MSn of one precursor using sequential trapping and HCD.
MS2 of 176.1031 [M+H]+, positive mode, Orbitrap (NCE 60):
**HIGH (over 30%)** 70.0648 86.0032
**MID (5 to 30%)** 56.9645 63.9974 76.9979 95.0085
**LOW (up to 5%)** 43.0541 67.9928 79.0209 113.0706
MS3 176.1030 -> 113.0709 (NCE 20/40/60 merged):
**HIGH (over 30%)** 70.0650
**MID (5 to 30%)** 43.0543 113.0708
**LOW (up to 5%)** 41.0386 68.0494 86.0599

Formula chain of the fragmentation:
C6H14N3O3+ -(CH5NO2)-> C5H9N2O+
1. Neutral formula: C6H13N3O3
2. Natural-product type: Amino acids and Peptides; Small peptides
3. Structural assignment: NC(=O)NCCCC(N)C(=O)O
4. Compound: citrulline
